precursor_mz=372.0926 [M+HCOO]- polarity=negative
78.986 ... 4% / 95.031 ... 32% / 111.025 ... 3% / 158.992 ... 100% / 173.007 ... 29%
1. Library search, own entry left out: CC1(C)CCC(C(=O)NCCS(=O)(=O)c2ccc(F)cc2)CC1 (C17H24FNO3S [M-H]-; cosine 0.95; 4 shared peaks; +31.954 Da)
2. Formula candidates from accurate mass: C15H18FNO4S (+1.0 ppm), C16H14FN5S (-3.0 ppm), C12H20Cl2FN3O2 (+8.4 ppm), C11H20ClFN3O3P (+8.9 ppm); 59 CHNOPSFCl formulas within 10 ppm
3. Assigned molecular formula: C15H18FNO4S
4. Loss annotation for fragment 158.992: C10H15NO4
5. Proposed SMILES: C1OCCC12CC2C(=O)NCCS(=O)(=O)c1ccc(F)cc1
6. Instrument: Bruker timsTOF Pro 2
7. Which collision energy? 40 eV
8. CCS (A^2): 178.1
